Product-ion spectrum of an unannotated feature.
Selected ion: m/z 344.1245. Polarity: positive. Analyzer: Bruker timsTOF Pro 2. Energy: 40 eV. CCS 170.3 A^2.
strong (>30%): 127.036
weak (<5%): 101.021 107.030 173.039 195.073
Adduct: [M+H]+
Top-ranked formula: C15H19F2N3O2S
Q: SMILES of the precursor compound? CCN(Cc1ccc(F)c(F)c1)S(=O)(=O)c1cn(C(C)C)cn1
